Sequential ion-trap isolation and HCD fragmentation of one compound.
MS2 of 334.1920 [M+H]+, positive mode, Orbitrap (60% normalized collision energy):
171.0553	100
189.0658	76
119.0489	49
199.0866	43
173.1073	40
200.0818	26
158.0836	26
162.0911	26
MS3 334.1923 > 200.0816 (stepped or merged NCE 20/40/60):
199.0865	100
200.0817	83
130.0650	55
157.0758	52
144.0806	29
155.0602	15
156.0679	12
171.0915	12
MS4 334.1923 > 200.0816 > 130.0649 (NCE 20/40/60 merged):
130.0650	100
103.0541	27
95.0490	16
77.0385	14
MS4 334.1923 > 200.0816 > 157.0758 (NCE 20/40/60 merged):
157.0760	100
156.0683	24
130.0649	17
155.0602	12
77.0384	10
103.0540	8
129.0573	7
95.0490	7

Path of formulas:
C21H24N3O+ -(C10H14)-> C11H10N3O+ -(C2H2N2O)-> C9H8N+
C21H24N3O+ -(C10H14)-> C11H10N3O+ -(CHNO)-> C10H9N2+
1. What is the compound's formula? C21H23N3O
2. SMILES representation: CCn1cc(-c2ccncc2)cc1C(=O)NCc1cc(C)ccc1C
3. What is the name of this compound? N-[(2,5-DIMETHYLPHENYL)METHYL]-1-ETHYL-4-(PYRIDIN-4-YL)-1H-PYRROLE-2-CARBOXAMIDE
